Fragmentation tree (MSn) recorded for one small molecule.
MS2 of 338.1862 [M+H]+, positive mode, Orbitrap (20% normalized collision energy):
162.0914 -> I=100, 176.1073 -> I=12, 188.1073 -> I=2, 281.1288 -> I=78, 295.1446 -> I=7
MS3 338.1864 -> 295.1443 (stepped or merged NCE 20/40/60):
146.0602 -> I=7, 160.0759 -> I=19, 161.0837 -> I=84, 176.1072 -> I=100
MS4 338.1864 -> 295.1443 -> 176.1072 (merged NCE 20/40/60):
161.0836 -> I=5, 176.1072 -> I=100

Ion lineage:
C20H24N3O2+ -(C2H5N)-> C18H19N2O2+ -(C7H5NO)-> C11H14NO+
FORMULA	C20H23N3O2
SMILES	CN1CCC2(C)c3cc(OC(=O)Nc4ccccc4)ccc3N(C)C12
NAME	Phenserine
